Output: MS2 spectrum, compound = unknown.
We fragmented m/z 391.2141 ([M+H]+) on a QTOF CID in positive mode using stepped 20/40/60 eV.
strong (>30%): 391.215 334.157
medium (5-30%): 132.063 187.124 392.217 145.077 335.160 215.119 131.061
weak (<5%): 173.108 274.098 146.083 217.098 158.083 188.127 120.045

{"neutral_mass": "390.2056", "formula": "C23H26N4O2", "rdbe": "13", "smiles": "CCCCc1nc2ccccc2n1CC(=O)Nc1ccccc1C(=O)NC1CC1"}
